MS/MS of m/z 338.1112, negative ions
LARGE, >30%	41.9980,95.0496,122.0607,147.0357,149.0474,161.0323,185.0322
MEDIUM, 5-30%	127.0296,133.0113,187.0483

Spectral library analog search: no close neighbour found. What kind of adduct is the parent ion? [M-H]-. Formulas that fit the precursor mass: C14H27ClNO2PS (-1.1 ppm), C16H16F3N3O2 (-2.9 ppm), C9H21F3N3O5P (+4.1 ppm), C11H22FN5O2S2 (-4.2 ppm), C18H20ClF2NO (-4.9 ppm); 33 CHNOPSFCl formulas within 5 ppm. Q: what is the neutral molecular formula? C16H16F3N3O2. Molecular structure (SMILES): Cc1cc(C(=O)NC2CN(c3cc(C(F)(F)F)ccn3)C2)c(C)o1. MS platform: Orbitrap ID-X. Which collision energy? NCE 60%.
